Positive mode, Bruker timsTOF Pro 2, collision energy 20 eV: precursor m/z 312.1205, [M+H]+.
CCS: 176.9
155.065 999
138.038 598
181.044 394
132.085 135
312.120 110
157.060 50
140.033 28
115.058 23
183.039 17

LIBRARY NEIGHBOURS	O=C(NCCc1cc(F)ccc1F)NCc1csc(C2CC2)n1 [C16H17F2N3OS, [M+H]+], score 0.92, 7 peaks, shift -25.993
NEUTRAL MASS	311.1126
FORMULA	C14H21N3OS2
RDBE	6
SMILES	s1cc(CNC(=O)NC2CCC(SC)C2)nc1C1CC1
